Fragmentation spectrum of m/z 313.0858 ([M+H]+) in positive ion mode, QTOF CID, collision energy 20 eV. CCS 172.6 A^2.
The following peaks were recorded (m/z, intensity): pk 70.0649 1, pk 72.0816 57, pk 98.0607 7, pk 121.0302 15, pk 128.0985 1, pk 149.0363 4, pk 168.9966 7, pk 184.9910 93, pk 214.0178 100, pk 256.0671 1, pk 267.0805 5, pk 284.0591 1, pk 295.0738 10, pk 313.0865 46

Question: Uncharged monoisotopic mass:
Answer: 312.0780
Question: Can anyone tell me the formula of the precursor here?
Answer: C13H17N2O5S+
Question: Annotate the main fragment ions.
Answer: 295.0738 C13H15N2O4S+, 267.0805 C12H15N2O3S+, 214.0178 C8H8NO4S+, 184.9910 C7H5O4S+, 168.9966 C7H5O3S+, 98.0607 C5H8NO+, 72.0816 C4H10N+
Question: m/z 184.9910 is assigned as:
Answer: C7H5O4S+
Question: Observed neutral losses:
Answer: H2O (water) to 295.0738; CH2O2 (formic acid (or H2O + CO)) to 267.0805
Question: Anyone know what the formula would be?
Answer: C13H16N2O5S
Question: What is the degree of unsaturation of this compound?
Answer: 7
Question: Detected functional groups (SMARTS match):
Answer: carboxylic acid; amide; sulfonamide; benzene ring
Question: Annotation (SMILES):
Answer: CN(C(=O)CNS(=O)(=O)c1ccc(C(=O)O)cc1)C1CC1
